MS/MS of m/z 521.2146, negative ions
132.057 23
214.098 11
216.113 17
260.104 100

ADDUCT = [2M-H]-
FORMULA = C13H15N3O3
FRAGMENTS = 260.104 C13H14N3O3-; 216.113 C12H14N3O-; 214.098 C12H12N3O-; 132.057 C7H6N3-
SMILES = Cc1nc(N2CCCC(O)(C(=O)O)C2)ccc1C#N
INSTRUMENT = Bruker timsTOF Pro 2
COLLISION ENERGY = 20/40/60 eV combined
CCS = 227.4
